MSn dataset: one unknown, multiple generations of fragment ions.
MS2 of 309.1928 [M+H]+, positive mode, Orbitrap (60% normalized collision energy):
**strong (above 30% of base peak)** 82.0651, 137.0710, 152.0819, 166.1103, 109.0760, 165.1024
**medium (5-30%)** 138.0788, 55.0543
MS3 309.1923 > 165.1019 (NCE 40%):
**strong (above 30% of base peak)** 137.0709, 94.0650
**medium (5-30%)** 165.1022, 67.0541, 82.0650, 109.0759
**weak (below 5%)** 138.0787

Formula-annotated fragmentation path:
C15H25N4O3+ -(C6H12N2O2)-> C9H13N2O+
1. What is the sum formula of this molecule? C15H24N4O3
2. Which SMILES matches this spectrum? CCNC(=O)N1CCCCC1c1nnc(C2CCOCC2)o1
